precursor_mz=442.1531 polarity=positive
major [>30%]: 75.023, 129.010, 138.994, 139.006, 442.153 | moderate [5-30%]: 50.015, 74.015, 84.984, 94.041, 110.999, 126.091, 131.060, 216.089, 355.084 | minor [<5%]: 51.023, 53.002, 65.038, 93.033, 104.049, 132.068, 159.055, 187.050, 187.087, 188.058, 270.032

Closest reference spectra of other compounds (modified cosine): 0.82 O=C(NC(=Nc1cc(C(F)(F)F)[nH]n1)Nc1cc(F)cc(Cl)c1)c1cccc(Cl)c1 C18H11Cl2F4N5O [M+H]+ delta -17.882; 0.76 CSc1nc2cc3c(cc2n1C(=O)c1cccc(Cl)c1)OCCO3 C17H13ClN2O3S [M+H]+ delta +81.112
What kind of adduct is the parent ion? [M+H]+
Deduce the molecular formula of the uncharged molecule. C23H24ClN3O4
Detected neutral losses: C4H9NO (morpholine) to 355.084
IHD? 13
Structure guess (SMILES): O=C1C(=O)N(CCCN2CCOCC2)C(c2cccnc2)C1=C(O)c1ccc(Cl)cc1
MS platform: Orbitrap ID-X, MSn scans merged into one pseudo-MS2
Collision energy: merged NCE 20/40/45/60
